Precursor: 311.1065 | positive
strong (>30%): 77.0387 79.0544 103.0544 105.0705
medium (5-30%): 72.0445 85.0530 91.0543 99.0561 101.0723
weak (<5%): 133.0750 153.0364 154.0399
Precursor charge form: [M+H]+. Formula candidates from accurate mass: C14H18N2O4S (+1.6 ppm), C12H23O5PS (-3.7 ppm), C15H19FN2S2 (+6.0 ppm), C12H15FN6OS (-6.4 ppm), C14H18F4OS (-7.2 ppm); 55 CHNOPSFCl formulas within 10 ppm. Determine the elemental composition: C14H18N2O4S. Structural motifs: amide, lactam, sulfone, benzene ring, piperazine. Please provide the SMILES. Cc1ccc(S(=O)(=O)CC(=O)N2CCNC(=O)C2)cc1C. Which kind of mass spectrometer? Bruker timsTOF Pro 2. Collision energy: 60 eV. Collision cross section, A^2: 171.2.
